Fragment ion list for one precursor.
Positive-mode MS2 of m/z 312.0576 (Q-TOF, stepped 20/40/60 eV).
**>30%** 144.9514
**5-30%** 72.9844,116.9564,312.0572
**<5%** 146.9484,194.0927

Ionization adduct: [M+H]+
Neutral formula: C13H14ClN3O2S
Groups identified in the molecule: amide, piperidine, thiophene, aryl chloride
Structure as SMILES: O=C(c1ccc(Cl)s1)N1CCC(c2nc(C)no2)CC1
Compound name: 1-(5-chlorothiophene-2-carbonyl)-4-(3-methyl-1,2,4-oxadiazol-5-yl)piperidine
